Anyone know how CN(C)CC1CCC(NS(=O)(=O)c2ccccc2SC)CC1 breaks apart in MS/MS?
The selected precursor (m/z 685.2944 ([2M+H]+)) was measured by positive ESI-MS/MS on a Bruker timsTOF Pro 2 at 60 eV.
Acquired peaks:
**tall, over 30%** 343.151 [C16H27N2O2S2+] / 140.144 [C9H18N+] / 95.085 [C7H11+]
**short, up to 5%** 186.985 / 67.055 [C5H7+] / 84.082 [C5H10N+]
